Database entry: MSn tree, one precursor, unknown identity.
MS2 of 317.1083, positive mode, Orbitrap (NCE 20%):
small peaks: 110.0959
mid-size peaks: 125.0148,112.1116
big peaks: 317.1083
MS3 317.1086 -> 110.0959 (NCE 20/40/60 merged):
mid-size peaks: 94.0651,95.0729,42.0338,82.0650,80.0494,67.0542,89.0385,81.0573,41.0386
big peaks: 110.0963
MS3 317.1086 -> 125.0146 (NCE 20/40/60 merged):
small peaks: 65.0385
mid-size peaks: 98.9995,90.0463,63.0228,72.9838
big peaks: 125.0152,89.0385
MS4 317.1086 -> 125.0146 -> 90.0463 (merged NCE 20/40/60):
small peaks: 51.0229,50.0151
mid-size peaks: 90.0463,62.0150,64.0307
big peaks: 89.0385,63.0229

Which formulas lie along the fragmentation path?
C14H22ClN2O2S+ -(C7H10ClNO2S)-> C7H12N+
C14H22ClN2O2S+ -(C7H16N2O2S)-> C7H6Cl+ -(Cl)-> C7H6+
adduct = [M+H]+
formula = C14H21ClN2O2S
smiles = CN1CCC(CNS(=O)(=O)Cc2ccccc2Cl)CC1
